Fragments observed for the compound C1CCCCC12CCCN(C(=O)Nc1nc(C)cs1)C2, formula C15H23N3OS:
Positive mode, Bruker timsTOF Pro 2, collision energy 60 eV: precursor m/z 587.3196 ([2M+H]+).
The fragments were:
81.0697 80 C6H9+
86.0590 21 C4H8NO+
141.0120 728 C5H5N2OS+
154.1594 914 C10H20N+
162.1329 51
180.1386 999 C11H18NO+
CCS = 238.1
